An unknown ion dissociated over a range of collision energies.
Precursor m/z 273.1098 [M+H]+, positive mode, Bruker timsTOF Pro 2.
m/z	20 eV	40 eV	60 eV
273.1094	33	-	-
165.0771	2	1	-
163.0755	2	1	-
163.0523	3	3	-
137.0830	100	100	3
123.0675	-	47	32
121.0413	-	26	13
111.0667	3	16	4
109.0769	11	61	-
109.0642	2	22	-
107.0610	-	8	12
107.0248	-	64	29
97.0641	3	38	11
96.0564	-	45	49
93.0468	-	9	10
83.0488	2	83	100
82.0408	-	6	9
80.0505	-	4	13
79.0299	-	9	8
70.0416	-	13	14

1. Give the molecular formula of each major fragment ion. 137.0830 C6H9N4+; 123.0675 C5H7N4+; 121.0413 C6H5N2O+; 111.0667 C4H7N4+; 107.0610 C6H7N2+; 107.0248 C5H3N2O+; 96.0564 C4H6N3+; 70.0416 C2H4N3+
2. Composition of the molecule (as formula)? C12H12N6O2
3. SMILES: CN1Cc2nncn2CC1c1nc(-c2ccco2)no1
